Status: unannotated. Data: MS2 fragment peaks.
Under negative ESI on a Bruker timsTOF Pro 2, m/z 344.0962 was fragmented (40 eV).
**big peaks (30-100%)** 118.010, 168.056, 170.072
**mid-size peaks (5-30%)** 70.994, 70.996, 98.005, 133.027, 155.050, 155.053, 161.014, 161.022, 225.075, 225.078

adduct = [M-H]-
formula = C16H13F2N5O2
rdbe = 12
groups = amide, pyridine, imidazole
smiles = O=C(c1ocnc1C(F)F)N1CCc2nc[nH]c2C1c1cccnc1
